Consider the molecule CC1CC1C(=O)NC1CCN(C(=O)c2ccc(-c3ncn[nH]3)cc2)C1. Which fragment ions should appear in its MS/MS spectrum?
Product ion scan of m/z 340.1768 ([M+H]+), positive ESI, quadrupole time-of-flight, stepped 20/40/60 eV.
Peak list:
340.177 24 C18H22N5O2+
259.132 5
258.136 19 C13H16N5O+
172.051 100 C9H6N3O+
151.124 3 C9H15N2+
144.056 49 C8H6N3+
117.045 17
90.034 8 C6H4N+
83.049 3 C5H7O+
70.065 3 C4H8N+
Ion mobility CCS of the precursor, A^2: 186.8
